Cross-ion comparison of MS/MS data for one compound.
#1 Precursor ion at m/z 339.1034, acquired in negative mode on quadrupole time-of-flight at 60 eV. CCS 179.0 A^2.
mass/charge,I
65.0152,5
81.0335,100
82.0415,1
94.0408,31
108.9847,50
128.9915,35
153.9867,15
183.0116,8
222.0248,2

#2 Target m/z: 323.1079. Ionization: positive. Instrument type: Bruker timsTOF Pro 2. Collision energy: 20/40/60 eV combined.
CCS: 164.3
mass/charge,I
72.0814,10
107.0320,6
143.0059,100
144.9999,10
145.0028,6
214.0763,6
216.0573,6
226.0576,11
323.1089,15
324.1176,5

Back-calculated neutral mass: 340.1107 from 339.1034 as [M-H]-; 340.1112 from 323.1079 as [M+H-H2O]+.
Q: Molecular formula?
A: C15H18ClFN4O2
Q: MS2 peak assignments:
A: from the [M-H]- precursor, 128.9915 C6H3ClF-; 108.9847 C6H2Cl-; 94.0408 C4H4N3-; 81.0335 C5H5O-
Q: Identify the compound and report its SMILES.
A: n1(Cc2ccc(Cl)c(F)c2)nccc1NC(=O)NCC(C)(C)O
Q: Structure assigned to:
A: 1-{1-[(4-chloro-3-fluorophenyl)methyl]-1H-pyrazol-5-yl}-3-(2-hydroxy-2-methylpropyl)urea
